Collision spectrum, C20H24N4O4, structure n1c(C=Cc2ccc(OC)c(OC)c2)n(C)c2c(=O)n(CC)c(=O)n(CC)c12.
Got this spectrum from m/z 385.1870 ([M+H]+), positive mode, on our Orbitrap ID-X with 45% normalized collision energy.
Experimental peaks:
69.0443	122
97.0756	999
125.0704	129
151.0749	78	C9H11O2+
175.0751	213
190.0860	193
235.1189	104	C11H15N4O2+
258.1237	90
270.1239	84
284.1024	69
286.1191	267
286.1555	155
298.1184	92
304.1296	77
314.1504	788
329.1247	134	C16H17N4O4+
341.1240	96	C17H17N4O4+
357.1561	415	C18H21N4O4+
369.1562	196	C19H21N4O4+
385.1876	208	C20H25N4O4+
